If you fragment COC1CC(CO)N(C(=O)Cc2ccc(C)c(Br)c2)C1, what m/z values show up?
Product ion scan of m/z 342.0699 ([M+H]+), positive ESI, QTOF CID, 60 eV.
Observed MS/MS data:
77.039 (0.14)
78.046 (0.09)
80.050 (0.04)
82.066 (0.21)
100.076 (0.06)
102.047 (0.02)
103.055 (0.27)
104.063 (0.36)
114.092 (0.07)
132.103 (0.03)
182.982 (1.00)
